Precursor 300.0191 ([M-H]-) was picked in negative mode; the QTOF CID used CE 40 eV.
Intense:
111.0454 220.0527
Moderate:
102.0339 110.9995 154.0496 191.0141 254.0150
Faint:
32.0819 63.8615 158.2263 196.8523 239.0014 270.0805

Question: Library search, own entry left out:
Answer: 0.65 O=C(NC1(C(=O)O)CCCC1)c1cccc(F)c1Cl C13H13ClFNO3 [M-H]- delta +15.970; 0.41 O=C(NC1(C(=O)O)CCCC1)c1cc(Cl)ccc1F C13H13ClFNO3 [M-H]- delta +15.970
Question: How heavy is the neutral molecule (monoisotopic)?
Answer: 301.0272
Question: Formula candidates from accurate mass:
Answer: C13H13Cl2NO3 (-2.9 ppm), C11H12Cl2F3NO (+5.2 ppm), C8H9F2NO9 (+6.1 ppm); 60 CHNOPSFCl formulas within 10 ppm
Question: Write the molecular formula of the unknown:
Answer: C13H13Cl2NO3
Question: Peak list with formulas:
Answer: 254.0150 C12H10Cl2NO-, 220.0527 C12H11ClNO-, 154.0496 C7H8NO3-, 111.0454 C6H7O2-, 110.9995 C6H4Cl-
Question: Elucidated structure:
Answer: O=C(NC1(C(=O)O)CCCC1)c1cccc(Cl)c1Cl
